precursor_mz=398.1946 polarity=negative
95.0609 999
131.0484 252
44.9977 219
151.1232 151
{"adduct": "[M+HCOO]-", "formula": "C18H23N7O", "rdbe": "11", "groups": "amide, benzene ring, pyrazole", "smiles": "CCc1c(C(=O)Nc2cccc(-c3nnnn3C)c2)cnn1C(C)(C)C", "instrument": "Orbitrap ID-X", "collision_energy": "NCE 60%"}
